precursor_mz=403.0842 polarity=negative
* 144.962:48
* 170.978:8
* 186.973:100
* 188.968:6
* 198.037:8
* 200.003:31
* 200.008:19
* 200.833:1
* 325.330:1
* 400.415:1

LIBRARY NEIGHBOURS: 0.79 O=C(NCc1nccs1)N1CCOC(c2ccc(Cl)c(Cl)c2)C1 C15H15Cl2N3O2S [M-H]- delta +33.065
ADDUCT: [M+HCOO]-
FORMULA: C16H20Cl2N2O3
FRAGMENTS: 200.003 C9H8Cl2N-; 186.973 C8H5Cl2O-; 170.978 C8H5Cl2-; 144.962 C6H3Cl2-
SMILES: O=C(NC1CCOCC1)N1CCOC(c2ccc(Cl)c(Cl)c2)C1
INSTRUMENT: Bruker timsTOF Pro 2
COLLISION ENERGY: 60 eV
CCS: 195.8
